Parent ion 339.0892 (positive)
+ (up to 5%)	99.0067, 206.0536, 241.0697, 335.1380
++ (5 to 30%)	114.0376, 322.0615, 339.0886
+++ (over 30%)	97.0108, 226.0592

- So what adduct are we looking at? [M+H]+
- Give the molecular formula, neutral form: C15H13F3N4S
- Interpreted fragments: 226.0592 C10H7F3N3+, 114.0376 C5H8NS+, 97.0108 C5H5S+
- Any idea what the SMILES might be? FC(F)(F)c1cccc(C(NCc2ccsc2)c2nnc[nH]2)c1
- MS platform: Bruker timsTOF Pro 2
- Energy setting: 20 eV
- Collision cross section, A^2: 175.4
